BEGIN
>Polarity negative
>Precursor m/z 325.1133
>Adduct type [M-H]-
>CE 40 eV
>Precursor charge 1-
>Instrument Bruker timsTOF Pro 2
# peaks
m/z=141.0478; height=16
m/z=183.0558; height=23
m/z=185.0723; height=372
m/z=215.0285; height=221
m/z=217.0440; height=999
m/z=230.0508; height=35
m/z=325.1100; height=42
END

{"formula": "C17H18N4OS", "smiles": "Cc1c(-c2ccccc2)[nH]c(SCCCc2cn[nH]c2)nc1=O"}
